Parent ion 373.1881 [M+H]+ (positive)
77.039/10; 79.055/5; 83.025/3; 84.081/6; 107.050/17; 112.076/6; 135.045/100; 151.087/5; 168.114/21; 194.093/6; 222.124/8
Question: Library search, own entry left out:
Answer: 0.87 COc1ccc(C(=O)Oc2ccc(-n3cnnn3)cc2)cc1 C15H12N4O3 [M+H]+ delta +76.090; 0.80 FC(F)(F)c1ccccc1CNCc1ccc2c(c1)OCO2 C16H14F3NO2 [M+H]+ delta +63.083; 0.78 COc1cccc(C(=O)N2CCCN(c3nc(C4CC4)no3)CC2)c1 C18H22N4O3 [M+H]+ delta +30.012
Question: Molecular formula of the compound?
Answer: C19H24N4O4
Question: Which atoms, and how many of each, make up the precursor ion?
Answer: C19H25N4O4+
Question: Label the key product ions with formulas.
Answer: 222.124 C11H16N3O2+; 168.114 C8H14N3O+; 135.045 C8H7O2+; 107.050 C7H7O+; 77.039 C6H5+
Question: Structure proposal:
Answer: Cc1ccc(C(=O)NCCC(=O)N2CCC(c3nc(C)no3)CC2)c(O)c1
Question: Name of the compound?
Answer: 2-hydroxy-4-methyl-N-{3-[4-(3-methyl-1,2,4-oxadiazol-5-yl)piperidin-1-yl]-3-oxopropyl}benzamide
Question: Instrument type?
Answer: Bruker timsTOF Pro 2
Question: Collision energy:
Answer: 60 eV
Question: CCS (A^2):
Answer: 196.0
